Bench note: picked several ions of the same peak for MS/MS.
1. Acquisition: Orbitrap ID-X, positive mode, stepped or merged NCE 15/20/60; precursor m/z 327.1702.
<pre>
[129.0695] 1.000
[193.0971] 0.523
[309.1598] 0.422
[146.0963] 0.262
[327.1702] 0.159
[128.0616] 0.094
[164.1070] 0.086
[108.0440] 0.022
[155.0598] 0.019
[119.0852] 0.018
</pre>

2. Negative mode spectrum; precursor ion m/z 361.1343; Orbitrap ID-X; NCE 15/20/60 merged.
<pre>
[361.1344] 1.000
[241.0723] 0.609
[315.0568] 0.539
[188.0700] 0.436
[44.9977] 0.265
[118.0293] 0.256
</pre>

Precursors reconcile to 326.1629 from 327.1702 as [M+H]+, 326.1649 from 361.1343 as [M+Cl]-.
Question: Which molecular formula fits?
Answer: C19H22N2O3
Question: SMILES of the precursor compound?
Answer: CCOc1ccc(NC(=O)NCC2(O)Cc3ccccc3C2)cc1
